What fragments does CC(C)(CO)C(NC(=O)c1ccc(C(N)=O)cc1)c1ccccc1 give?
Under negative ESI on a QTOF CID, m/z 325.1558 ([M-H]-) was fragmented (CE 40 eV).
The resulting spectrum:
| m/z | rel. int. | ion |
|---|---|---|
| 252.091 | 100 | C15H12N2O2- |
| 120.045 | 16 | C7H6NO- |
| 190.087 | 8 | C11H12NO2- |
| 251.083 | 6 | C15H11N2O2- |
| 163.051 | 6 | C8H7N2O2- |
| 325.154 | 3 | C19H21N2O3- |
Collision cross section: 185.0
